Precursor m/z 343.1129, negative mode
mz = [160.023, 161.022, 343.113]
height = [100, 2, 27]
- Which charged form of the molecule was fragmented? [M-H]-
- Which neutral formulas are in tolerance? C11H26ClN4O2PS (-0.2 ppm), C18H20N2O3S (+2.1 ppm), C15H24N2O3S2 (-7.7 ppm), C9H19F2N6O4P (+8.2 ppm); 81 CHNOPSFCl formulas within 10 ppm
- Deduce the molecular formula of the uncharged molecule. C18H20N2O3S
- Neutral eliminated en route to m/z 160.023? C9H13NO3
- how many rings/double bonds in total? 10
- Identify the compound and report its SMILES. O=C(NC1(C(=O)OC)CCCCC1)c1cnc(-c2ccccc2)s1
- Instrument: Bruker timsTOF Pro 2
- CE: 20 eV
- Collision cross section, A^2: 187.0
